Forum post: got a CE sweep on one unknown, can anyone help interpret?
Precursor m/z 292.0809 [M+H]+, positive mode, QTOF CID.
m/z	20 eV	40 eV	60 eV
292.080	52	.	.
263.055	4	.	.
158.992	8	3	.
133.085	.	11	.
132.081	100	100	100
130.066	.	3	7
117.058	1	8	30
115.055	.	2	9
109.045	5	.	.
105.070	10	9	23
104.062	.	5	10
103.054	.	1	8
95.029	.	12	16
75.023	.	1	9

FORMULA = C15H14FNO2S
SMILES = c1ccc(S(=O)(=O)N2CCc3ccccc3C2)c(F)c1
